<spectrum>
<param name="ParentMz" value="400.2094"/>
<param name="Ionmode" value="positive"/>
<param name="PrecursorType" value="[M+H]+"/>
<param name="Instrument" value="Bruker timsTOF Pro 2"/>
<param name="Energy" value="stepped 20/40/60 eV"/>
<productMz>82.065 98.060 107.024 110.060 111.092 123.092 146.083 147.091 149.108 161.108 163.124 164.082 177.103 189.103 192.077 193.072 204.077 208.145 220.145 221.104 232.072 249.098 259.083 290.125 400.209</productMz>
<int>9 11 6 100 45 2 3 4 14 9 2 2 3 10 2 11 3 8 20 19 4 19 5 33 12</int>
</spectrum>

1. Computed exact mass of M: 399.2019
2. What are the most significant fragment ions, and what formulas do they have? 290.125 C13H16N5O3+; 249.098 C11H13N4O3+; 220.145 C12H18N3O+; 111.092 C6H11N2+; 110.060 C6H8NO+
3. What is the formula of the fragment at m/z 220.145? C12H18N3O+
4. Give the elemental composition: C19H25N7O3
5. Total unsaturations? 11
6. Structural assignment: Cc1nn(C)c(C)c1C1C(CNc2c(C#N)c(=O)n(C)c(=O)n2C)CC(=O)N1C
